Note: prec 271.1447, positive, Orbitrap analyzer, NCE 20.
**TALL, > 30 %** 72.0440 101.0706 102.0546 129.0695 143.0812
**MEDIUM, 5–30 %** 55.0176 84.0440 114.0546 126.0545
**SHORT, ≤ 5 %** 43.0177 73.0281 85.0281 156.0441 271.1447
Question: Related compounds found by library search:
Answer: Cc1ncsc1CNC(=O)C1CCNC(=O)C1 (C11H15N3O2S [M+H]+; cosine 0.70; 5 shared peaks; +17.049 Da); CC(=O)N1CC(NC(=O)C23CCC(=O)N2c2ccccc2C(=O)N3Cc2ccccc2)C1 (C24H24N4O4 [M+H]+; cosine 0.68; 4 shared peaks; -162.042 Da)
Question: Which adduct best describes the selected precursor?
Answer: [M+H]+
Question: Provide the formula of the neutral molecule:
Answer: C16H18N2O2
Question: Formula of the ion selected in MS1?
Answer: C16H19N2O2+
Question: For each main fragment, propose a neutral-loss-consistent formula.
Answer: 143.0812 C6H11N2O2+; 129.0695 C10H9+; 101.0706 C4H9N2O+
Question: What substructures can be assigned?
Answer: amide, benzene ring, pyrrolidine
Question: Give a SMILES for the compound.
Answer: CC(=O)N1CC(C(=O)N2C3CCC2c2ccccc23)C1
